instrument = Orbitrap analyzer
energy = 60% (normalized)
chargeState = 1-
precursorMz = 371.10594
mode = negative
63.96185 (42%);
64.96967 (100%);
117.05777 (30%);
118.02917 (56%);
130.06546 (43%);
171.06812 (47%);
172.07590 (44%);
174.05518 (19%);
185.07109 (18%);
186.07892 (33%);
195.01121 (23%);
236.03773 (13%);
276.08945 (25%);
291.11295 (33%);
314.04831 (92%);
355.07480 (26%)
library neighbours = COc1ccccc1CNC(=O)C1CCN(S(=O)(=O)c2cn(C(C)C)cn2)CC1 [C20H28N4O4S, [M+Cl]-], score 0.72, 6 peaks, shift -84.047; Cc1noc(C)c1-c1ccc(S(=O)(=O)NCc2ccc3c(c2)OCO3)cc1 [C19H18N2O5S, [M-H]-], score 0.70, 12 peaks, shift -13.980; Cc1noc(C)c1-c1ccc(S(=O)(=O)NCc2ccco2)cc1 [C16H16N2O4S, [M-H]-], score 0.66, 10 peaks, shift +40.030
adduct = [M-H]-
formula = C19H20N2O4S
name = 4-(3,5-DIMETHYL-1,2-OXAZOL-4-YL)-N-[(4-METHOXYPHENYL)METHYL]BENZENE-1-SULFONAMIDE
smiles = COc1ccc(CNS(=O)(=O)c2ccc(-c3c(C)noc3C)cc2)cc1
